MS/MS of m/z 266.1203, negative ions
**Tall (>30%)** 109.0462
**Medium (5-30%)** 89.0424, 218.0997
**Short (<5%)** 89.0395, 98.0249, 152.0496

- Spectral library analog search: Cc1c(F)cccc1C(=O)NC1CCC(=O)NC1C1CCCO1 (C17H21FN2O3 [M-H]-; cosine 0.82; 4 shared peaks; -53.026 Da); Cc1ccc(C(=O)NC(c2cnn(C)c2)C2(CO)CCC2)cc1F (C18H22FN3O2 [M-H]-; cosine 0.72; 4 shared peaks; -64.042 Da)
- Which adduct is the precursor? [M-H]-
- Monoisotopic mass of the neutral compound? 267.1271
- Which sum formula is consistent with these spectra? C14H18FNO3
- Fragment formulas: 218.0997 C13H13FNO-; 152.0496 C11H6N-; 109.0462 C7H6F-; 98.0249 C4H4NO2-; 89.0395 C7H5-
- Substructures: amide; alcohol; benzene ring; aryl fluoride
- Structure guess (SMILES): Cc1ccc(C(=O)NCC2(O)CCOCC2)cc1F
- Which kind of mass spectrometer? Bruker timsTOF Pro 2
- Which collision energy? 40 eV
- Collision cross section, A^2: 163.3
